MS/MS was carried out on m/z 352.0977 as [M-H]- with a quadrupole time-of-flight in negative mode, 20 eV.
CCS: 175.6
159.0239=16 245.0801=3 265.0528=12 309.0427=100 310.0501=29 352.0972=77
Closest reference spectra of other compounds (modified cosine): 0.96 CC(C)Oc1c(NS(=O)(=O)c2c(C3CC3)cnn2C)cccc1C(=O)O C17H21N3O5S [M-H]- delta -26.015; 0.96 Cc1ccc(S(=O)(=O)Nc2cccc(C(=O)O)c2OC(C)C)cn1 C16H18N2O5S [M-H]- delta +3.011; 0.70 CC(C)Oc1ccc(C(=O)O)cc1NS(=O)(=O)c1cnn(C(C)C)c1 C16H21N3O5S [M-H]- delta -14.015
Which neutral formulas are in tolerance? C15H19N3O5S (+1.2 ppm), C16H21ClN3O2P (-2.9 ppm), C8H22ClF2N7S2 (+4.3 ppm), C11H19N3O10 (-5.9 ppm), C13H18F3N3O3S (+8.2 ppm); 96 CHNOPSFCl formulas within 10 ppm
Chemical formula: C15H19N3O5S
What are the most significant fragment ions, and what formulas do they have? 310.0501 C12H12N3O5S-, 309.0427 C12H11N3O5S-
Notes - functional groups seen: carboxylic acid; aniline nitrogen; sulfonamide; benzene ring; pyrazole
Propose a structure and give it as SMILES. Cc1cnn(C)c1S(=O)(=O)Nc1cccc(C(=O)O)c1OC(C)C
Q: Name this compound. 3-(1,4-dimethyl-1H-pyrazole-5-sulfonamido)-2-(propan-2-yloxy)benzoic acid
